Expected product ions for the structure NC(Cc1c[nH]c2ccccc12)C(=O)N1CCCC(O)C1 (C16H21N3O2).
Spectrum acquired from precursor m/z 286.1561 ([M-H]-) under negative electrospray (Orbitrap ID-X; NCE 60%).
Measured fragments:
# above 30% of base peak
87.0559
# 5-30%
58.0294, 74.0243, 130.0658, 137.0719
# below 5%
73.0405, 82.0658
